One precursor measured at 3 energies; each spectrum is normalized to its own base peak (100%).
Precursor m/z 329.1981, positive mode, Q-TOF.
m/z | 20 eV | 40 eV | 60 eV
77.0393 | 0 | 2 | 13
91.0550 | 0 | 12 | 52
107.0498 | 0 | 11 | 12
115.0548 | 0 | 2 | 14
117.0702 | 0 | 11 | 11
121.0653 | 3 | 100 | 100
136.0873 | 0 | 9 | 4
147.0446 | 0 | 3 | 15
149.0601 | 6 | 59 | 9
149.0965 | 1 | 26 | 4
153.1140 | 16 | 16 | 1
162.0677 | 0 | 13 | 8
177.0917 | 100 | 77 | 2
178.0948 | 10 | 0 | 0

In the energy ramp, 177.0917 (C11H13O2+) starts as the base peak and 121.0653 (C8H9O+) ends as it.
How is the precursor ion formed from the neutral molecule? [M+H]+
Annotated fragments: 177.0917 C11H13O2+, 153.1140 C7H13N4+, 149.0965 C10H13O+, 149.0601 C9H9O2+, 147.0446 C9H7O2+, 121.0653 C8H9O+, 117.0702 C9H9+, 115.0548 C9H7+
Identify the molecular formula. C18H24N4O2
Structure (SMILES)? COc1ccc2c(c1)C(NCc1ccnc(N(C)C)n1)CCCO2
